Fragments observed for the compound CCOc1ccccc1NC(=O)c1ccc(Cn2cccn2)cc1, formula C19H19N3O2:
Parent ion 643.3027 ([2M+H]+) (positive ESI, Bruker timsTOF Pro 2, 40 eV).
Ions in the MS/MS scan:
185.0716 (100), 236.1088 (15), 254.1176 (24), 322.1540 (40)
Collision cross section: 245.3
